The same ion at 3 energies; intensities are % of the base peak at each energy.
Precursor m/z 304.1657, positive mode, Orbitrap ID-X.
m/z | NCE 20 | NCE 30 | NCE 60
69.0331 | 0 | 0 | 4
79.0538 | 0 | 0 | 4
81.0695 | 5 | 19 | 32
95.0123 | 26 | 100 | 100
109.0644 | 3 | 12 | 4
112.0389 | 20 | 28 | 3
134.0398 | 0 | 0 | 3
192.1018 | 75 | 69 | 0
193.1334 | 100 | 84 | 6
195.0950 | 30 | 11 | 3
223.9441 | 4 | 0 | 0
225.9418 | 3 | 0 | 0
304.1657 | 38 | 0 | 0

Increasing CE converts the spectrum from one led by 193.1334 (C11H17N2O+) to one led by 95.0123 (C5H3O2+).
ADDUCT: [M+H]+
FORMULA: C16H21N3O3
SMILES: C1CCCCC1(NC(=O)c1ccoc1)c1nc(C(C)C)no1
NAME: N-{1-[3-(PROPAN-2-YL)-1,2,4-OXADIAZOL-5-YL]CYCLOHEXYL}FURAN-3-CARBOXAMIDE
